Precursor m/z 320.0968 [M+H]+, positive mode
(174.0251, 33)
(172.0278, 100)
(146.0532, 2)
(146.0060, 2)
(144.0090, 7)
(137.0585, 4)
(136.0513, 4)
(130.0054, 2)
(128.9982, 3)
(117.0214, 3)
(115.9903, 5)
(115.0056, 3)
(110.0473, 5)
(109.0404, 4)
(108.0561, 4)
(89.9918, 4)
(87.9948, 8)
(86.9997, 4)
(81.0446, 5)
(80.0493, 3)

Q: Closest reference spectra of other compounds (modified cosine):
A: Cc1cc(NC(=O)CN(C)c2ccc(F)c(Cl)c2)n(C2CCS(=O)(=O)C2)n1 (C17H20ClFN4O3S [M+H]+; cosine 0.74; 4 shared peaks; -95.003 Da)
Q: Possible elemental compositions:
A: C16H15ClFN3O (+2.4 ppm), C9H12ClF2N9 (+7.2 ppm), C13H19ClFN3OS (-8.2 ppm), C14H17N5S2 (-9.4 ppm); 57 CHNOPSFCl formulas within 10 ppm
Q: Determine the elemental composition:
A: C16H15ClFN3O
Q: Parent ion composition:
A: C16H16ClFN3O+
Q: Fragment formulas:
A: 172.0278 C6H7ClN3O+, 144.0090 C5H5ClN2O+, 137.0585 C6H7N3O+, 136.0513 C6H6N3O+, 81.0446 C4H5N2+
Q: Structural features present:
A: benzene ring; aryl fluoride; aryl chloride
Q: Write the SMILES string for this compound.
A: Cn1ncc(N2CC=C(c3ccc(F)cc3)CC2)c(Cl)c1=O
Q: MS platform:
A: Bruker timsTOF Pro 2
Q: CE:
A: 60 eV
Q: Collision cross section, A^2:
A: 172.3
